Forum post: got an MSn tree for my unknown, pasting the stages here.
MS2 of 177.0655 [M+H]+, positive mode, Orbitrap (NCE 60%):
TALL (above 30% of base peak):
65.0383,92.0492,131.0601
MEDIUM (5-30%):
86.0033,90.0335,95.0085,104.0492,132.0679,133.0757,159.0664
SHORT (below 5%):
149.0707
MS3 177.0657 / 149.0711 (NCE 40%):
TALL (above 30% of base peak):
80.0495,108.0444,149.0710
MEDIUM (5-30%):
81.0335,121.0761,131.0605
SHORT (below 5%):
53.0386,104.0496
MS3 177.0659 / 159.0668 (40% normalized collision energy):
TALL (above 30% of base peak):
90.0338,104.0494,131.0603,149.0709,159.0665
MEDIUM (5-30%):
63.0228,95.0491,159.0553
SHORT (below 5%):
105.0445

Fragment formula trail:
C9H9N2O2+, minus CO gives C8H9N2O+
- Formula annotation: C9H8N2O2
- Putative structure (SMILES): Cc1nc2ccc(C(=O)O)cc2[nH]1
